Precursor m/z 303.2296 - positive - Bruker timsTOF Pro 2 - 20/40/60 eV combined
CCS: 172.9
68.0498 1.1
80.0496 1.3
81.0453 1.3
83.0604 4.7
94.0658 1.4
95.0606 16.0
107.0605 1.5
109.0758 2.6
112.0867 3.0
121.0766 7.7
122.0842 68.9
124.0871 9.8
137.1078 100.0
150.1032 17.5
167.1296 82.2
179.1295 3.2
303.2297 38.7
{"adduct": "[M+H]+", "neutral_mass": "302.2219", "formula": "C16H26N6", "name": "N-[(3-tert-butyl-1H-pyrazol-4-yl)methyl]-2-ethyl-5H,6H,7H,8H-[1,2,4]triazolo[1,5-a]pyridin-6-amine", "smiles": "CCc1nc2n(n1)CC(NCc1c[nH]nc1C(C)(C)C)CC2"}
